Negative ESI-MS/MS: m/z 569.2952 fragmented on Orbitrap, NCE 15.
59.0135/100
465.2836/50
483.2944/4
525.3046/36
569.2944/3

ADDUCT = [M-H]-
NEUTRAL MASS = 570.3040
FORMULA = C29H46O11
FRAGMENTS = 525.3046 C28H45O9-, 483.2944 C26H43O8-, 465.2836 C26H41O7-, 59.0135 C2H3O2-
CLASS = Prenol lipids / Terpene glycosides
SMILES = C=C1C(OC2OC(CO)C(O)C(O)C2O)CC2C(C)(C)C(O)CCC2(C)C1CCC(C)=CCOC(=O)CC(=O)O
